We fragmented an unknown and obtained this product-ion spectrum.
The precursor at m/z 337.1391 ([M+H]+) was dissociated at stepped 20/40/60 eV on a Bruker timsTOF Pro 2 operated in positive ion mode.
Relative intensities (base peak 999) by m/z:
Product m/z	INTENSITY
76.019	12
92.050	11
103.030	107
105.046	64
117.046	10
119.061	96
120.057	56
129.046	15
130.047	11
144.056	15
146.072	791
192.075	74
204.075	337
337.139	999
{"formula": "C15H15F3N6", "smiles": "CN(Cc1nnc2n1CCCC2C(F)(F)F)c1ccc(C#N)cn1"}
